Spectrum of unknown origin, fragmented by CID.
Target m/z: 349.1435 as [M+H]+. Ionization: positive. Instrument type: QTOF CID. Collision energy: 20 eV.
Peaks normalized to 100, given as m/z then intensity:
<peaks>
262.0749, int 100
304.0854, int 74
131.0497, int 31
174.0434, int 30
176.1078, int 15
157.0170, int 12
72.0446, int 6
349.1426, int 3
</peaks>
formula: C17H21ClN4O2
smiles: Cc1c(Cl)c(C(=O)NC(CC(=O)N(C)C)c2ccccc2)nn1C
